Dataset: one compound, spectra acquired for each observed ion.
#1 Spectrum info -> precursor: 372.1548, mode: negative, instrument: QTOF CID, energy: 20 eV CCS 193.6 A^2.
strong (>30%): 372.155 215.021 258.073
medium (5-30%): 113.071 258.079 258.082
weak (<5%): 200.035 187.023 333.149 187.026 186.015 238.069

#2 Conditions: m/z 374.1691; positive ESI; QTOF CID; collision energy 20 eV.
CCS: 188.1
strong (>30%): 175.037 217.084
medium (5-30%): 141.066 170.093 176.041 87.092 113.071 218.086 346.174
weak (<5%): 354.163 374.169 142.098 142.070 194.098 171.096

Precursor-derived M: 373.1621 from 372.1548 as [M-H]-, 373.1618 from 374.1691 as [M+H]+.
{"formula": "C17H22F3N3O3", "fragments": "from the [M+H]+ precursor, 217.084 C11H12F3O+; 175.037 C8H6F3O+; 141.066 C6H9N2O2+; 113.071 C5H9N2O+; 87.092 C4H11N2+", "smiles": "CC(C)Oc1ccc(CNC(=O)N2CCNC(=O)C2C)c(C(F)(F)F)c1"}
